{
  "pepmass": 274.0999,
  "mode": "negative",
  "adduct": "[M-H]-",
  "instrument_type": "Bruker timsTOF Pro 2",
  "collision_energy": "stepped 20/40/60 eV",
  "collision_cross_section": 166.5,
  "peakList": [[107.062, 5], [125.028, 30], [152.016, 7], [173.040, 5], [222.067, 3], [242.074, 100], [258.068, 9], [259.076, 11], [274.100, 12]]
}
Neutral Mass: 275.1070
Formula: C14H14FN3O2
Fragments: 259.076 C13H10FN3O2-, 258.068 C13H9FN3O2-, 242.074 C13H9FN3O-, 152.016 C7H3FNO2-, 125.028 C6H4FNO-
Smiles: COc1cc(F)ccc1NC(=O)c1cc(C2CC2)[nH]n1
